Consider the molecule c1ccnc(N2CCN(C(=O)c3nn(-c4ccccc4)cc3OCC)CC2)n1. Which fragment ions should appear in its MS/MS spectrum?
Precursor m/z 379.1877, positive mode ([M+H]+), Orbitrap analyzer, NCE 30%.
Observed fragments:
Major, over 30%: 215.082 [C12H11N2O2+]. Moderate, 5 to 30%: 233.092 197.071 [C12H9N2O+] 187.087 [C11H11N2O+]. Minor, up to 5%: 379.187 [C20H23N6O2+].
